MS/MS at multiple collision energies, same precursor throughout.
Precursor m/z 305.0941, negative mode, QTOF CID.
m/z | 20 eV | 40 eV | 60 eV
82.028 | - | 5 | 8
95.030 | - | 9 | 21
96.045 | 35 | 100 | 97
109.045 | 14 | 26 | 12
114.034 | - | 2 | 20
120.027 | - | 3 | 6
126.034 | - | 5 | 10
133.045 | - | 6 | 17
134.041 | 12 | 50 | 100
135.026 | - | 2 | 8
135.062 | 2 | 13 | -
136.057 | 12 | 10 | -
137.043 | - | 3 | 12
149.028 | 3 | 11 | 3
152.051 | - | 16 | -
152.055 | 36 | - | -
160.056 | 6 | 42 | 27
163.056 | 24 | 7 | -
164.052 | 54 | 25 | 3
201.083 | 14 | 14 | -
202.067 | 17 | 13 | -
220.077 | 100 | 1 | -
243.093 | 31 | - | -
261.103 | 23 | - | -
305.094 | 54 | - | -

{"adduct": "[M-H]-", "formula": "C15H15FN2O4", "smiles": "N(CC(=O)O)(Cc1ccc(F)cc1)C(=O)c1oc(C)nc1C"}
